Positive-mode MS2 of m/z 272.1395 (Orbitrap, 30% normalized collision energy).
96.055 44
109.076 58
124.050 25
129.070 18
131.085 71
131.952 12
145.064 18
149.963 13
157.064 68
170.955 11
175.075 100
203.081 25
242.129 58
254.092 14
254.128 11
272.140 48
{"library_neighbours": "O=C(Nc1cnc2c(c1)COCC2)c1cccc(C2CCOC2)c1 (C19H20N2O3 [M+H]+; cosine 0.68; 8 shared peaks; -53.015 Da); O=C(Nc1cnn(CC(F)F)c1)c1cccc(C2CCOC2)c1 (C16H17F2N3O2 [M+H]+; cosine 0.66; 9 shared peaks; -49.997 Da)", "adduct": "[M+H]+", "formula": "C15H17N3O2", "precursor_ion": "C15H18N3O2+", "groups": "amide, benzene ring, pyrazole", "smiles": "Cn1cc(NC(=O)c2cccc(C3CCOC3)c2)cn1", "name": "N-(1-methyl-1H-pyrazol-4-yl)-3-(oxolan-3-yl)benzamide"}
